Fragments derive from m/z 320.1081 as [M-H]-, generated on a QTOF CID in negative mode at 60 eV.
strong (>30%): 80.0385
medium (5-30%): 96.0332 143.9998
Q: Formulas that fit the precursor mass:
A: C15H19N3O3S (+2.1 ppm), C12H23ClF3NOS (+4.0 ppm), C9H22Cl2FN5O2 (+6.0 ppm); 52 CHNOPSFCl formulas within 10 ppm
Q: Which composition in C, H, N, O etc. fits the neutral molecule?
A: C15H19N3O3S
Q: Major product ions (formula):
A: 143.9998 C4H4N2O2S-; 80.0385 C4H4N2-
Q: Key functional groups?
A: methoxy; sulfonamide; benzene ring; pyrrolidine; pyrazole
Q: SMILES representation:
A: O=S(=O)(c1cn[nH]c1C)N1CCC(c2ccccc2OC)C1
